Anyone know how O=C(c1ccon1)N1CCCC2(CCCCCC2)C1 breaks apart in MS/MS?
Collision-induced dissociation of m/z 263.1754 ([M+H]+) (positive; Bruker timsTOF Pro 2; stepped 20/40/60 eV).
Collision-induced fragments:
67.054:6 79.054:4 81.070:10 82.029:3 83.085:3 95.086:21 96.008:40 109.101:10 113.035:10 125.035:21 151.149:3 263.176:100
